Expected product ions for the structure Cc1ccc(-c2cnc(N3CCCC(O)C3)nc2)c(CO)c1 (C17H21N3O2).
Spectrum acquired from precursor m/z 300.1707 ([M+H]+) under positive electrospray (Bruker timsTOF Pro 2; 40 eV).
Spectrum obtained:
>30%: [282.1607 [C17H20N3O+] 254.1295 [C15H16N3O+]]
5-30%: [236.1191 [C15H14N3+] 228.1139 [C13H14N3O+] 199.0868 [C12H11N2O+] 174.0920 157.0652 156.0812 146.0969 145.0651 131.0731 129.0705]
CCS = 173.2
